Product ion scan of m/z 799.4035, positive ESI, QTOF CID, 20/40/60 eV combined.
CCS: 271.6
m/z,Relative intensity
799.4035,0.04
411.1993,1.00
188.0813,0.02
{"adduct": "[2M+Na]+", "formula": "C18H27F3N4O2", "precursor_ion": "C36H54F6N8NaO4+", "name": "N-[5-methyl-1-(propan-2-yl)-1H-pyrazol-3-yl]-5-(trifluoromethyl)-9-oxa-2-azaspiro[5.5]undecane-2-carboxamide", "smiles": "Cc1cc(NC(=O)N2CCC(C(F)(F)F)C3(CCOCC3)C2)nn1C(C)C"}
